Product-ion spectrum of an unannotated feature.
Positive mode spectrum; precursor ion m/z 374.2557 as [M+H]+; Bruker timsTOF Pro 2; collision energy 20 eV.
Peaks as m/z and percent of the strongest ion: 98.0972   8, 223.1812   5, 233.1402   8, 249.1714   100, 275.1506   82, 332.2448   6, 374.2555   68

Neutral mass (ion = [M+H]+): 374.2557 - 1.0073 = 373.2484 Da.
Taking C20H31N5O2 from the 20 candidates at 10 ppm (+1.7 ppm error, RDBE 8).
Fragment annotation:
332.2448 C18H30N5O+, loss of ketene (C2H2O)
275.1506 C14H19N4O2+, loss of C6H13N
249.1714 C13H21N4O+, loss of C7H11NO
233.1402 C12H17N4O+, loss of C8H15NO
223.1812 C13H23N2O+, loss of C7H9N3O
98.0972 C6H12N+, loss of C14H20N4O2
So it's CC(=O)N(Cc1cncnc1)C1CCCN(C(=O)NCC2CCCC2)CC1, which fits C20H31N5O2.
